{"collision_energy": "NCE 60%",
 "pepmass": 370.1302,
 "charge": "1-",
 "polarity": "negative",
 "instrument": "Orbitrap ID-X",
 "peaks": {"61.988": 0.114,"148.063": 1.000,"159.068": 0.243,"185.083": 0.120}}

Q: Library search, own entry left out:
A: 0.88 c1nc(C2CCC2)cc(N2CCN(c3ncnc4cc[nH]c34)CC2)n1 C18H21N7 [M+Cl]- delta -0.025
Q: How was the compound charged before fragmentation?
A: [M+Cl]-
Q: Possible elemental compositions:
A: C16H17N9 (+0.3 ppm), C13H26N3O5P (-0.6 ppm), C12H22FN5O5 (+0.9 ppm), C9H23F2N5O6 (-2.5 ppm), C15H21F4N3O (-3.8 ppm); 14 CHNOPSFCl formulas within 5 ppm
Q: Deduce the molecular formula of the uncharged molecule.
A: C16H17N9
Q: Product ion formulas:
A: 185.083 C10H9N4-, 159.068 C8H7N4-, 148.063 C6H6N5-
Q: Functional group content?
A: piperazine, imidazole, pyrimidine
Q: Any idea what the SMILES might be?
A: Cn1cnc2c(N3CCN(c4ncnc5cc[nH]c45)CC3)ncnc21
